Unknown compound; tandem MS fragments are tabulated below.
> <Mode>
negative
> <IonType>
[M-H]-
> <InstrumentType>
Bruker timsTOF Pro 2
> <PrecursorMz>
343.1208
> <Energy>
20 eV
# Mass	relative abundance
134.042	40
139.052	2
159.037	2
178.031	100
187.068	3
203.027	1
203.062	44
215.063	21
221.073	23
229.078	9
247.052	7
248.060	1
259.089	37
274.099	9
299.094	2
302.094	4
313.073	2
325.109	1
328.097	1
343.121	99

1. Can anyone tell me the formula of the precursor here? C17H16FN4O3-
2. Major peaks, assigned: 259.089 C14H12FN2O2-, 203.062 C11H8FN2O-, 134.042 C8H5FN-
3. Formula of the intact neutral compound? C17H17FN4O3
4. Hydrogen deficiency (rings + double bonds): 11
5. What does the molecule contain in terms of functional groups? amide; benzene ring; indole; morpholine; aryl fluoride
6. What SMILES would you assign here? Cc1noc(C2C(C)OCCN2C(=O)c2cc3c(F)cccc3[nH]2)n1
7. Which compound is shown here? 4-fluoro-2-[(2R,3S)-2-methyl-3-(3-methyl-1,2,4-oxadiazol-5-yl)morpholine-4-carbonyl]-1H-indole
